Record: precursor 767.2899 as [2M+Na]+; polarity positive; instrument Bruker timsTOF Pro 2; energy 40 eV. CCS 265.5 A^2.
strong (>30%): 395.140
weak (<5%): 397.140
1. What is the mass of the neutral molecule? 372.1508
2. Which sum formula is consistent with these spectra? C20H24N2O3S
3. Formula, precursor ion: C40H48N4NaO6S2+
4. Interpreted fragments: 395.140 C20H24N2NaO3S+
5. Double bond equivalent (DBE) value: 10
